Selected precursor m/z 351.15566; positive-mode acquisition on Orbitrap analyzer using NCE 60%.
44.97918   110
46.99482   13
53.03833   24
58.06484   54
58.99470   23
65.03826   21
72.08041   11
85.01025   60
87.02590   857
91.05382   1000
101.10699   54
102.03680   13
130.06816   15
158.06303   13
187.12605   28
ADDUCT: [M+H]+
FORMULA: C18H26N2OS2
FRAGMENTS: 101.10699 C5H13N2+, 91.05382 C7H7+, 87.02590 C4H7S+, 85.01025 C4H5S+, 44.97918 CHS+
SMILES: O=C(CSCc1ccccc1)N1CCCN(C2CCSC2)CC1
NAME: 2-(benzylsulfanyl)-1-[4-(thiolan-3-yl)-1,4-diazepan-1-yl]ethan-1-one
